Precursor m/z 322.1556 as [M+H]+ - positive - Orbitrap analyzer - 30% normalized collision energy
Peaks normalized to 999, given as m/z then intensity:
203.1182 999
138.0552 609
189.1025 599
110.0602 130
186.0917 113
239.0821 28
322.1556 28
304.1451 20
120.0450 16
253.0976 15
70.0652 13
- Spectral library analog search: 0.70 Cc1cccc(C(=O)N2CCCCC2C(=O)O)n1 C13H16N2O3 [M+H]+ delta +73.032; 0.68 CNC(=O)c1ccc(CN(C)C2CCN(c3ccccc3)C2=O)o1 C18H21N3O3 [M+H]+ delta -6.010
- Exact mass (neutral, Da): 321.1477
- Best-fit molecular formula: C19H19N3O2
- Suggested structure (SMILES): Cc1ccc(C(=O)N2CCCCC2c2nc3ccccc3o2)nc1
